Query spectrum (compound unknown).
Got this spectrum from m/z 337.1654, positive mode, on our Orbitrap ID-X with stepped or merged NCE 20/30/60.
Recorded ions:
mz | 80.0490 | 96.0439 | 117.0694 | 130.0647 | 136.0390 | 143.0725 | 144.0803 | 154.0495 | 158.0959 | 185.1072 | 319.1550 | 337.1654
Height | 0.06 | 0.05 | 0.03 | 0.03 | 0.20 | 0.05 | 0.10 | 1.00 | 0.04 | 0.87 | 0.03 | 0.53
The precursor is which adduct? [M+H]+
Top-ranked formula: C19H20N4O2
Enter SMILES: Cn1cc(-c2ccc(CCNC(=O)c3cccn(C)c3=O)cc2)cn1
